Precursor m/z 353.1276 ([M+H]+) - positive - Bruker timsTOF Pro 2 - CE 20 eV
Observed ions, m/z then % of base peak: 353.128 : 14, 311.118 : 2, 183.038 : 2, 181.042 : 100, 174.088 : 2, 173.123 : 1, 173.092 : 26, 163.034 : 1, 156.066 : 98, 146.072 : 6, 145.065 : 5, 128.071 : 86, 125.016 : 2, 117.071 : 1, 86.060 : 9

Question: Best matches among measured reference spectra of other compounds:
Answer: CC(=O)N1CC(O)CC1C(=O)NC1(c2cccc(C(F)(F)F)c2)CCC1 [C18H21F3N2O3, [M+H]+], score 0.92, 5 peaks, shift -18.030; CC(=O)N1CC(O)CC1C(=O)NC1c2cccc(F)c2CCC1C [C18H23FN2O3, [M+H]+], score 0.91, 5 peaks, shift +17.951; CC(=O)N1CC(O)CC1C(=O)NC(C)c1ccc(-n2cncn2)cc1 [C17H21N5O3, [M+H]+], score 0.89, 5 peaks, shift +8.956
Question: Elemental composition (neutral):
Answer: C17H21ClN2O4
Question: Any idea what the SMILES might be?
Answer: CC(=O)N1CC(O)CC1C(=O)NC1CCCOc2c(Cl)cccc21
